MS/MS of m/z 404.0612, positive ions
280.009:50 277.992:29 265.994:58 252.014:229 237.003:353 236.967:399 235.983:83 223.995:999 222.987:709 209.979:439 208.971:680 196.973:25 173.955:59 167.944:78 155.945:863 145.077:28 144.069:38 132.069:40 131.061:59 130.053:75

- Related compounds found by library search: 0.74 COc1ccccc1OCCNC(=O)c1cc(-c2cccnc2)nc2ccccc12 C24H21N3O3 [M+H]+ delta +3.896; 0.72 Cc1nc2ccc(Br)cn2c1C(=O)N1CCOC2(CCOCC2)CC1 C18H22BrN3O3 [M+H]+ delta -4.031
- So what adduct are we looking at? [M+H]+
- Monoisotopic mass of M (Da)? 403.0532
- What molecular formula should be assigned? C18H18BrN3O3
- If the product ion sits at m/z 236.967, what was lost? C9H13NO2
- Propose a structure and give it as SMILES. C1COCC(c2ccc(C)o2)N1C(=O)c1c(C)nc2ccc(Br)cn12
- Instrument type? Bruker timsTOF Pro 2
- CE: 60 eV
- Collision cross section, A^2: 181.1
